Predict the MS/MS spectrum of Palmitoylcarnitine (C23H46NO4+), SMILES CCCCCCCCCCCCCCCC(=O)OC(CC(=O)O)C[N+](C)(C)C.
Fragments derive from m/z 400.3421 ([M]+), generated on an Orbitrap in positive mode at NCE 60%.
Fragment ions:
**intense (30-100%)** 85.0286 [C4H5O2+]
**moderate (5-30%)** 60.0809 [C3H10N+]
**faint (0-5%)** 57.0336 [C3H5O+] 57.0700 [C4H9+]
